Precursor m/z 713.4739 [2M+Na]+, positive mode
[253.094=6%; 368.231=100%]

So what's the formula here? C20H31N3O2
Which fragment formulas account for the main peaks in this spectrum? 368.231 C20H31N3NaO2+, 253.094 C13H14N2NaO2+
Enter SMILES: CCN(C(=O)NC1CCN(C(=O)c2ccccc2)CC1)C(C)C(C)C
Best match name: 1-(1-benzoylpiperidin-4-yl)-3-ethyl-3-(3-methylbutan-2-yl)urea
Instrument: Bruker timsTOF Pro 2
Energy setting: stepped 20/40/60 eV
Collision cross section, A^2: 261.5
